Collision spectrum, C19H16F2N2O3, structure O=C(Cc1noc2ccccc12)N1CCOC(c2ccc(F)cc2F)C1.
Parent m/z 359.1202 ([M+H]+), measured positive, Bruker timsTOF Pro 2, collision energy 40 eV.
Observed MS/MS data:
{"mzs": [127.036, 132.045, 141.051, 153.052, 154.048, 156.062, 159.056, 160.040, 165.052, 182.078, 200.089, 203.080], "intensities": [24, 100, 15, 23, 15, 15, 14, 30, 19, 48, 79, 11], "ann": ["C7H5F2+", "C8H6NO+", "C8H7F2+", "C9H7F2+", "C8H6F2N+", "C8H8F2N+", "C9H7N2O+", "", "C10H7F2+", "C10H10F2N+", "C10H12F2NO+", "C11H11N2O2+"]}
